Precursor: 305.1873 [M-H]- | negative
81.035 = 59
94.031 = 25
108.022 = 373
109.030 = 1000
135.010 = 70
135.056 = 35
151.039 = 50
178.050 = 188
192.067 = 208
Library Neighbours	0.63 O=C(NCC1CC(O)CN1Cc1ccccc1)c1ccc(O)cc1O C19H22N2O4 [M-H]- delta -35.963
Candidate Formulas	C17H26N2O3 (+0.8 ppm), C12H27ClN6O (+3.6 ppm), C11H27N6O2P (+4.1 ppm), C15H31O4P (-4.6 ppm); 14 CHNOPSFCl formulas within 10 ppm
Formula	C17H26N2O3
Fragments	192.067 C10H10NO3-; 109.030 C6H5O2-; 108.022 C6H4O2-
Smiles	C1CC(C)CN(CC(C)NC(=O)c2cccc(OC)c2O)C1
Instrument	Bruker timsTOF Pro 2
Collision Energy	60 eV
Ccs	179.7
